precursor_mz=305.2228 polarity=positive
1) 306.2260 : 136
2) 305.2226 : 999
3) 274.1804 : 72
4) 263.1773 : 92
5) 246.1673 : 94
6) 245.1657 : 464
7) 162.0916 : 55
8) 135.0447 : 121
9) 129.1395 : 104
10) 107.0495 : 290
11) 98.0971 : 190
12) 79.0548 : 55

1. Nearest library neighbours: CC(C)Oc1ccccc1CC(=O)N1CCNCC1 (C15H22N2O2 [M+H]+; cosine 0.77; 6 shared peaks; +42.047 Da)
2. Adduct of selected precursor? [M+H]+
3. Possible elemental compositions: C11H28N8S (-0.8 ppm), C18H28N2O2 (+1.5 ppm), C15H29FN2O3 (-2.3 ppm), C13H29ClN6 (+4.3 ppm); 9 CHNOPSFCl formulas within 10 ppm
4. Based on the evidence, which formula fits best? C18H28N2O2
5. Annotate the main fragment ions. 274.1804 C17H24NO2+, 263.1773 C15H23N2O2+, 245.1657 C15H21N2O+, 135.0447 C8H7O2+, 129.1395 C7H17N2+, 107.0495 C7H7O+, 98.0971 C6H12N+, 79.0548 C6H7+
6. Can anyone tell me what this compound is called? 1-{3-[(methylamino)methyl]piperidin-1-yl}-2-[2-(propan-2-yloxy)phenyl]ethan-1-one
7. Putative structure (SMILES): CNCC1CCCN(C(=O)Cc2ccccc2OC(C)C)C1
8. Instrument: Bruker timsTOF Pro 2
9. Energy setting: stepped 20/40/60 eV
